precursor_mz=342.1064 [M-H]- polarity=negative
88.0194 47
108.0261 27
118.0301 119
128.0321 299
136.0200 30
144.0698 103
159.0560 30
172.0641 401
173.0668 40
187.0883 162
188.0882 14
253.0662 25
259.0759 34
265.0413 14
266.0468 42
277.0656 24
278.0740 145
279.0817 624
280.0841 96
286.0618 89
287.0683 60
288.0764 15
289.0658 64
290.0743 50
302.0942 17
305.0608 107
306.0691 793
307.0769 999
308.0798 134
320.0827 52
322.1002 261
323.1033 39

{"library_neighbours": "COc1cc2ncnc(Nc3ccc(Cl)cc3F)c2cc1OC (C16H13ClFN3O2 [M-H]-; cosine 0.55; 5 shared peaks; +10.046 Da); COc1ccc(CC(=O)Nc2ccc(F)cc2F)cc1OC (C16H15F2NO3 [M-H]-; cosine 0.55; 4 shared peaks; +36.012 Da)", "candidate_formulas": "C18H15F2N3O2 (+1.3 ppm), C13H13N9O3 (-1.3 ppm), C15H19ClF5N (+3.1 ppm), C12H20ClF2N3O4 (+7.7 ppm), C16H23ClNO3P (+9.5 ppm); 70 CHNOPSFCl formulas within 10 ppm", "formula": "C18H15F2N3O2", "fragments": "322.1002 C18H13FN3O2-, 307.0769 C17H10FN3O2-, 306.0691 C17H9FN3O2-, 172.0641 C10H8N2O-, 128.0321 C6H4F2N-", "neutral_losses": "FH (hydrogen fluoride) to 322.1002", "smiles": "COc1cccc(-c2nc(C(=O)Nc3ccc(F)cc3F)c(C)[nH]2)c1", "name": "N-(2,4-difluorophenyl)-2-(3-methoxyphenyl)-5-methyl-1H-imidazole-4-carboxamide", "instrument": "Bruker timsTOF Pro 2", "collision_energy": "40 eV", "ccs": "182.6"}
